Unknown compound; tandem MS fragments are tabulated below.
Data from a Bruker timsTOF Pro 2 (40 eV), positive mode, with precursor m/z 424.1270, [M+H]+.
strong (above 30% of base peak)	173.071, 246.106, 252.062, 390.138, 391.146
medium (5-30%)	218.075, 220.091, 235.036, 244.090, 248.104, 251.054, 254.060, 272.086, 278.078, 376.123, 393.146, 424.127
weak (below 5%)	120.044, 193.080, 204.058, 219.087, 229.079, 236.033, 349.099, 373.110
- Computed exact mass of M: 423.1188
- Precursor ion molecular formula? C21H22N5OS2+
- Identify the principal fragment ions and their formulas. 278.078 C13H16N3S2+, 252.062 C11H14N3S2+, 236.033 C10H10N3S2+, 235.036 C11H11N2S2+, 220.091 C11H14N3S+, 218.075 C11H12N3S+, 204.058 C10H10N3S+, 173.071 C10H9N2O+
- Which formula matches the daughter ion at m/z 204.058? C10H10N3S+
- Interpret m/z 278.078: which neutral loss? C8H6N2O
- Deduce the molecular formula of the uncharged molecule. C21H21N5OS2
- Unsaturation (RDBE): 14
- Present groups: aniline nitrogen, thioether, benzene ring, thiophene, pyrimidine
- Elucidated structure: CC1CCc2c(sc3nc(SC(C)c4nc5ccccc5c(=O)[nH]4)nc(N)c23)C1
